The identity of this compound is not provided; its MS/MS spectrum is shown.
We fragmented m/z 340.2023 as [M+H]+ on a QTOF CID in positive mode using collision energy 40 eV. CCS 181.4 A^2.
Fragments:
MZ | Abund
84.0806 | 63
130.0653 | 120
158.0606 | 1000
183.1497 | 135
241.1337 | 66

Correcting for [M+H]+, the parent compound comes out at 340.2023 - 1.0073 = 339.1950 Da.
Only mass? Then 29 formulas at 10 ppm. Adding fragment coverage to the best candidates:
C11H27FN7O2P +0.7 ppm, 91%
C20H25N3O2 +1.0 ppm, 100%
C15H26ClN7 +3.5 ppm, 85%
C13H22FN9O +5.6 ppm, 100%
C12H30ClN7S -6.4 ppm, 77%
Equal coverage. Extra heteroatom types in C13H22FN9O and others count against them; C20H25N3O2 stands (+1.0 ppm, RDBE 10).
The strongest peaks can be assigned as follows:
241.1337 C15H17N2O+, loss of C5H9NO
183.1497 C10H19N2O+, loss of C10H7NO
158.0606 C10H8NO+, loss of C10H18N2O
130.0653 C9H8N+, loss of C11H18N2O2
84.0806 C5H10N+, loss of C15H16N2O2; tetrahydropyridinium (piperidine type)
Annotated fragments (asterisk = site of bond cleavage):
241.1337 *C1CCCN(Cc2cc3ccccc3[nH]c2=O)C1
183.1497 *N1CCCC(N2CCCCC2=O)C1
158.0606 *Cc1cc2ccccc2[nH]c1=O
84.0806 *C1CCCN(*)C1
Which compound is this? 1'-[(2-oxo-1,2-dihydroquinolin-3-yl)methyl]-[1,3'-bipiperidin]-2-one, C20H25N3O2, SMILES c1cccc2cc(CN3CCCC(N4CCCCC4=O)C3)c(=O)[nH]c12.
